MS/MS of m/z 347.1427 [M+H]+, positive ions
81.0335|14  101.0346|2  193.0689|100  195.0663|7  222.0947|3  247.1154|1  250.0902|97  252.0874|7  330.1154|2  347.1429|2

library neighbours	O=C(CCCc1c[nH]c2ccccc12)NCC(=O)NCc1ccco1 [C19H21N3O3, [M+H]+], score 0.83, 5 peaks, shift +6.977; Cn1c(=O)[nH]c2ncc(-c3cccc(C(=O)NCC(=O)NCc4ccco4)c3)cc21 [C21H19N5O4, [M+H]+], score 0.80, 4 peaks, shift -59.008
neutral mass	346.1351
candidate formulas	C18H22N2O3S (+0.9 ppm), C18H25ClF2S (+6.0 ppm), C11H27N2O6PS (+7.7 ppm); 77 CHNOPSFCl formulas within 10 ppm
formula	C18H22N2O3S
rdbe	9
groups	amide; furan; thiophene
smiles	O=C(CNC(=O)c1cc2c(s1)CCCCCC2)NCc1ccco1
instrument	Bruker timsTOF Pro 2
collision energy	20 eV
ccs	191.1
